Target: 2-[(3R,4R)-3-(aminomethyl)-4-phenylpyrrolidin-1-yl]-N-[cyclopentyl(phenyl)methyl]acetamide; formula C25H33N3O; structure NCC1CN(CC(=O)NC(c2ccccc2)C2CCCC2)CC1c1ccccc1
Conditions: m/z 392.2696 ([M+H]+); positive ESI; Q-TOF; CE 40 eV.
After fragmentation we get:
(91.0548 100) C7H7+
(117.0703 30) C9H9+
(129.0706 37) C10H9+
(146.0972 67) C10H12N+
(159.1174 14) C12H15+
(160.1129 82) C11H14N+
(172.1127 36) C12H14N+
(189.1396 51) C12H17N2+
CCS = 206.3
